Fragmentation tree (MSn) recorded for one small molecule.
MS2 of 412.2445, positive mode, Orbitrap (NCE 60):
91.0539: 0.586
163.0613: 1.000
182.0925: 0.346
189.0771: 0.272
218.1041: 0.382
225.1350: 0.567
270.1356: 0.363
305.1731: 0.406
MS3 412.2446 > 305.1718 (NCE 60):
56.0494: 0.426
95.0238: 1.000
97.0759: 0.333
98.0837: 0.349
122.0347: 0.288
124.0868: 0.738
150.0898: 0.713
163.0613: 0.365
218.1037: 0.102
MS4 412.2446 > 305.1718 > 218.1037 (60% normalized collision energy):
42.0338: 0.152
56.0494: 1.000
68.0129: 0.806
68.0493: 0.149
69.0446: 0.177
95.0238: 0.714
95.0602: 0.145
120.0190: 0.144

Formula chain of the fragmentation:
C21H30N7O2+ -(C7H9N)-> C14H21N6O2+ -(C4H9NO)-> C10H12N5O+
Which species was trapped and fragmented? [M+H]+. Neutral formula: C21H29N7O2. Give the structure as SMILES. CC(C)NC(=O)CN1CCN(c2ncc(C(=O)NCc3ccccc3)c(N)n2)CC1. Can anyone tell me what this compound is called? 4-AMINO-N-BENZYL-2-(4-{[(PROPAN-2-YL)CARBAMOYL]METHYL}PIPERAZIN-1-YL)PYRIMIDINE-5-CARBOXAMIDE.
